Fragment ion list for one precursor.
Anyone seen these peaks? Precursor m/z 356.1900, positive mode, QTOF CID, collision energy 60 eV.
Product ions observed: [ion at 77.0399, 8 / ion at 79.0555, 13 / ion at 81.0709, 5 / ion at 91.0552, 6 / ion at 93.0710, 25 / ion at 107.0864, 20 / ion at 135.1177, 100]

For [M+H]+ the neutral molecule weighs 356.1900 - 1.0073 = 355.1827.
How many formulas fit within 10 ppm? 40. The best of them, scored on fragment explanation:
C19H25N5S -1.0 ppm, 100%
C20H31Cl2N -1.8 ppm, 100%
C18H29NO4S +2.8 ppm, 100%
C21H26ClN3 +3.4 ppm, 100%
C22H21N5 +8.5 ppm, 100%
Peak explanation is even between C18H29NO4S and C22H21N5. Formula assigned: C18H29NO4S (+2.8 ppm, RDBE 5).
Taking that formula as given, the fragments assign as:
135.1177 C10H15+, loss of C8H15NO4S
107.0864 C8H11+, loss of C10H19NO4S
93.0710 C7H9+, loss of C11H21NO4S
81.0709 C6H9+, loss of C12H21NO4S
79.0555 C6H7+, loss of C12H23NO4S
Substructures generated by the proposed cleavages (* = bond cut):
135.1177 *C12CC3CC(CC(C3)C1)C2
Spectrum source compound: CC1OCCC1S(=O)(=O)C(C)C(=O)NC12CC3CC(CC(C3)C1)C2, C18H29NO4S.
